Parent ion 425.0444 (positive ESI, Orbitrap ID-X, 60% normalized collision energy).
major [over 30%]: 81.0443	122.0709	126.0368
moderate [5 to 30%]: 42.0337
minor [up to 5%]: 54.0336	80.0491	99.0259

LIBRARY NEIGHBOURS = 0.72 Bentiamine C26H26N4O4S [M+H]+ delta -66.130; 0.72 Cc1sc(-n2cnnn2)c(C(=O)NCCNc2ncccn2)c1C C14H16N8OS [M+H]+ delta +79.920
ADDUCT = [M]+
FORMULA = C12H19N4O7P2S+
FRAGMENTS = 126.0368 C6H8NS+, 122.0709 C6H8N3+
SMILES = Cc1ncc(C[n+]2csc(CCOP(=O)(O)OP(=O)(O)O)c2C)c(N)n1
NAME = thiamine diphosphate
REPORTED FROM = Escherichia coli, Homo sapiens
